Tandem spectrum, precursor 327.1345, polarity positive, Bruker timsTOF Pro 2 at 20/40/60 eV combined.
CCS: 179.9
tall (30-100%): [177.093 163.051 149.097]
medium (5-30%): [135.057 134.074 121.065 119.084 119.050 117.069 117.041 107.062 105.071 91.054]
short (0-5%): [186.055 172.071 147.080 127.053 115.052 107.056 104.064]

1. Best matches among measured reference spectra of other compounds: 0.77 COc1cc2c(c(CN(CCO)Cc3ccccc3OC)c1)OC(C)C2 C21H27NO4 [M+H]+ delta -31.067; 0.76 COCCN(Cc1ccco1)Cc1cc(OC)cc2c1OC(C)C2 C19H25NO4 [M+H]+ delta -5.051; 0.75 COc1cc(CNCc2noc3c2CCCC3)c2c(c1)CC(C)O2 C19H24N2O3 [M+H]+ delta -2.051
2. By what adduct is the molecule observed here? [M+H]+
3. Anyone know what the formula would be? C18H18N2O4
4. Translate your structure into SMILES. c12cc(OC)cc(CNc3ccc4oc(=O)[nH]c4c3)c1OC(C)C2
